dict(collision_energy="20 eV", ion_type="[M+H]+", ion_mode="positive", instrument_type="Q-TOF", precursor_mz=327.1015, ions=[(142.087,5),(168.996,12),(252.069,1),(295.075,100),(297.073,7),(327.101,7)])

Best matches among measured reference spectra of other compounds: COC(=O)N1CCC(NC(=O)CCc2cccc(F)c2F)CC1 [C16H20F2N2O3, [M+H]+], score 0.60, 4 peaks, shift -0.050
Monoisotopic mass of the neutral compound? 326.0936
Molecular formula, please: C14H18N2O5S
Which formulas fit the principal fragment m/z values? 295.075 C13H15N2O4S+; 168.996 C7H5O3S+; 142.087 C7H12NO2+
Neutral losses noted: CH4O (methanol) to 295.075
Predicted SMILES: COC(=O)c1ccc(C(=O)NC2CCCN(C(=O)OC)C2)s1
